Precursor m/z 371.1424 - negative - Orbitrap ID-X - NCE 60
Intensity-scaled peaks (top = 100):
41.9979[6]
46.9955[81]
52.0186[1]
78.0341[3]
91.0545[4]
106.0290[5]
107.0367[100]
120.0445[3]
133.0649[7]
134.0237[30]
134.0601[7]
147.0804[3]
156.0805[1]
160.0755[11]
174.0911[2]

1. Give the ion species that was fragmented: [M-H]-
2. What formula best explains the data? C20H24N2O3S
3. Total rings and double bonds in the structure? 10
4. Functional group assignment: amide; methoxy; thioether; benzene ring
5. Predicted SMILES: COc1ccc(NC(=O)C(CCSC)NC(=O)c2ccc(C)cc2)cc1
